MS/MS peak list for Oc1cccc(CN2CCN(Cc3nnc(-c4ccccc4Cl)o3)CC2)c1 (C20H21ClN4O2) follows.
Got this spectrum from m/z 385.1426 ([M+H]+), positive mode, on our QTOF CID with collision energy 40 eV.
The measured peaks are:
strong (>30%): 205.1343 [C12H17N2O+] 107.0495 [C7H7O+]
medium (5-30%): 162.0917 [C10H12NO+] 98.0842 [C5H10N2+] 70.0655 [C4H8N+]
weak (<5%): 133.0654 [C9H9O+] 97.0764 [C5H9N2+]
Collision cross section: 190.5
